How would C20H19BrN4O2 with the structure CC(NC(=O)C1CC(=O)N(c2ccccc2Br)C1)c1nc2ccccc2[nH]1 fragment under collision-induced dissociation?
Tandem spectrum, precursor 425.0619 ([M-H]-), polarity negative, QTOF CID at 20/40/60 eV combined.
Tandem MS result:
peak | ProductMz | norm. int. | label
1 | 78.9189 | 12 | Br-
2 | 98.0247 | 88 | C4H4NO2-
3 | 110.0246 | 92 | C5H4NO2-
4 | 143.0610 | 45 | C9H7N2-
5 | 160.0876 | 8 | C9H10N3-
6 | 169.9607 | 21 | C6H5BrN-
7 | 242.0939 | 39 | C13H12N3O2-
8 | 254.0932 | 100 | C14H12N3O2-
9 | 280.9930 | 8 | C11H10BrN2O2-
10 | 425.0614 | 30 | C20H18BrN4O2-
Collision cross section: 195.9
